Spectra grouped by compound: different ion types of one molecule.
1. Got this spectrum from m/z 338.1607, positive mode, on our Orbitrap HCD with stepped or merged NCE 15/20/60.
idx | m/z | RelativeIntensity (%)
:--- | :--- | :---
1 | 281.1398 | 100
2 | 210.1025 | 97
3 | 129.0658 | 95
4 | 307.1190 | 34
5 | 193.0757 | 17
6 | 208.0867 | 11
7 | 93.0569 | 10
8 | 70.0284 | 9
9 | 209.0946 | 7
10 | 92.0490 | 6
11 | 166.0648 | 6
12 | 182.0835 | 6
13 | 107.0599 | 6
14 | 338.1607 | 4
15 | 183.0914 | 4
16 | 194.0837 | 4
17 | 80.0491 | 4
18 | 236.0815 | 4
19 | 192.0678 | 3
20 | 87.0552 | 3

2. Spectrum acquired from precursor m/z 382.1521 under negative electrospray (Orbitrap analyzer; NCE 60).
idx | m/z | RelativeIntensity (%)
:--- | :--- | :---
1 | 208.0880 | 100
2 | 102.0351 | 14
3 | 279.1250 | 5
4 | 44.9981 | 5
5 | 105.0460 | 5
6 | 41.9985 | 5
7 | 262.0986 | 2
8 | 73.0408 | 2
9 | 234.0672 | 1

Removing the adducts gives 337.1534 from 338.1607 as [M+H]+, 337.1539 from 382.1521 as [M+HCOO]-.
Elemental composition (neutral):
C18H19N5O2
Annotate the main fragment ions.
from the [M+H]+ precursor, 307.1190 C17H15N4O2+; 281.1398 C16H17N4O+; 210.1025 C13H12N3+; 193.0757 C13H9N2+; 129.0658 C5H9N2O2+
Structure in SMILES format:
CNC(=O)NCCC(=O)Nc1ccc(-n2ncc3ccccc32)cc1
